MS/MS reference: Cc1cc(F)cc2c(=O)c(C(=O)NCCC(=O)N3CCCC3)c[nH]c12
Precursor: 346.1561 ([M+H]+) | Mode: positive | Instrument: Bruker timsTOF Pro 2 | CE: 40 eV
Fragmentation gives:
126.0920 13% (C7H12NO+)
143.1183 5% (C7H15N2O+)
203.0614 3% (C11H8FN2O+)
204.0462 100% (C11H7FNO2+)
221.0722 4% (C11H10FN2O2+)
231.0690 9% (C13H10FNO2+)
233.0721 10% (C12H10FN2O2+)
CCS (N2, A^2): 184.6
